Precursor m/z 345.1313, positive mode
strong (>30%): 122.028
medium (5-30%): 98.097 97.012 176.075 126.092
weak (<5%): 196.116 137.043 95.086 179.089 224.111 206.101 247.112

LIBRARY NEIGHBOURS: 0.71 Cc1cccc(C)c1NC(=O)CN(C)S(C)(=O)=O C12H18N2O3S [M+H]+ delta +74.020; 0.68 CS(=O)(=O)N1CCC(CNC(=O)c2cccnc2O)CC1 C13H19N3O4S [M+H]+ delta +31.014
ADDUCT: [M+H]+
NEUTRAL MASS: 344.1228
FORMULA: C15H24N2O3S2
SMILES: CN(CC(=O)N1CCCCCC1Cc1cccs1)S(C)(=O)=O
INSTRUMENT: Bruker timsTOF Pro 2
COLLISION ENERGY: 40 eV
CCS: 172.6
